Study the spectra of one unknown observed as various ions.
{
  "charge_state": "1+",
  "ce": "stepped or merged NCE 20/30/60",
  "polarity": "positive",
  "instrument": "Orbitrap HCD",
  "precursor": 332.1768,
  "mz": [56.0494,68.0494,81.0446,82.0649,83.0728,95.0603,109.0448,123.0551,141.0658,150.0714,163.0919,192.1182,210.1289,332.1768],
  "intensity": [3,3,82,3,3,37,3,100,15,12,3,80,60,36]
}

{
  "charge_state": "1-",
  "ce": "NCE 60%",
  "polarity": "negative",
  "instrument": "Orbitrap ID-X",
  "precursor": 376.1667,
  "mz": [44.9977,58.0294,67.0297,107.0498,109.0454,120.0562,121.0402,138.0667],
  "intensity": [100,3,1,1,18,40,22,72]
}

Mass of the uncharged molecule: 331.1695 from 332.1768 as [M+H]+; 331.1685 from 376.1667 as [M+HCOO]-.
1. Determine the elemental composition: C18H22FN3O2
2. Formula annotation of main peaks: from the [M+H]+ precursor, 210.1289 C12H17FNO+; 192.1182 C12H15FN+; 123.0551 C6H7N2O+; 95.0603 C5H7N2+; 81.0446 C4H5N2+
3. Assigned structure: O=C(CCc1cnc[nH]1)N1CCC(O)(Cc2ccccc2F)CC1
